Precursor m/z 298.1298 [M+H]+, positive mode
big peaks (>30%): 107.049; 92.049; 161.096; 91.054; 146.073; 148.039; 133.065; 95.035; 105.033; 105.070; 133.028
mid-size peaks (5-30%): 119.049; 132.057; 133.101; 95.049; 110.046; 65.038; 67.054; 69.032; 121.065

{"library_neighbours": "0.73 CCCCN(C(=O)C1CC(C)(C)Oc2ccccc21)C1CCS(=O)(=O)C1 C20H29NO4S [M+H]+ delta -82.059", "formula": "C15H15N5O2", "fragments": "161.096 C11H13O+; 107.049 C7H7O+; 91.054 C7H7+", "diagnostic_ions": "91.054 = benzyl/tropylium", "rdbe": "11", "smiles": "CC1(C)CC(c2nc(-c3ncn[nH]3)no2)c2ccccc2O1", "instrument": "Orbitrap ID-X", "collision_energy": "NCE 60"}
